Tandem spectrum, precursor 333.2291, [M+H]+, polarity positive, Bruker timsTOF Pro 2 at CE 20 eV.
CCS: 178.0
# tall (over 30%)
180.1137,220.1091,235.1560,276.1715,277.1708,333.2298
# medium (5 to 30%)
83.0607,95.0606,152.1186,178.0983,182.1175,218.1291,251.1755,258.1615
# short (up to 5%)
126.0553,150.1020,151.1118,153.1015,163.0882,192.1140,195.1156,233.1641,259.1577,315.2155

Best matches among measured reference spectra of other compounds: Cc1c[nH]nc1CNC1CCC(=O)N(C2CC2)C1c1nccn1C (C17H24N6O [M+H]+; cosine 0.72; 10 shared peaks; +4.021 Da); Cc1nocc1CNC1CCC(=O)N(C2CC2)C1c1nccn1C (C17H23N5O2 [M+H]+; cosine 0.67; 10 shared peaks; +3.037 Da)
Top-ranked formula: C18H28N4O2
Canonical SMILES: Cn1ccnc1C1C(NC2COC(C)(C)C2)CCC(=O)N1C1CC1
